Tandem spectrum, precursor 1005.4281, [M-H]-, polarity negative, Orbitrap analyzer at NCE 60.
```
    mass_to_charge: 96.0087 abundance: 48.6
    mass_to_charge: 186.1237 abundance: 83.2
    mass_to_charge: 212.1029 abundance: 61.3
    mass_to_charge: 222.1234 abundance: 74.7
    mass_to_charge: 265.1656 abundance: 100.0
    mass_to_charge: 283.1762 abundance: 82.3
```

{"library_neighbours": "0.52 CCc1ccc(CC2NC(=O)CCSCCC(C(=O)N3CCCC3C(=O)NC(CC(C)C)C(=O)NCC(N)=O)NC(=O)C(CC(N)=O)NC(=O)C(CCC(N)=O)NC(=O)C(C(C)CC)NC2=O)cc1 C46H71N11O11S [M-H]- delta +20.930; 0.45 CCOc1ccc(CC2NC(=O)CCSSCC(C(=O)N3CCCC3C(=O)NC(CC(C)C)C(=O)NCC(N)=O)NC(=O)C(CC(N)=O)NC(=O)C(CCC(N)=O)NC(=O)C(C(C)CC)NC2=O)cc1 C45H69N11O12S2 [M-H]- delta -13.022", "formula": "C43H66N12O12S2", "np_class": "Amino acids and Peptides / Oligopeptides", "smiles": "CCC(C)C1NC(=O)C(Cc2ccc(O)cc2)NC(=O)C(N)CSSCC(C(=O)N2CCCC2C(=O)NC(CC(C)C)C(=O)NCC(N)=O)NC(=O)C(CC(N)=O)NC(=O)C(CCC(N)=O)NC1=O", "name": "oxystin", "reported_from": "Oxystelma esculentum"}
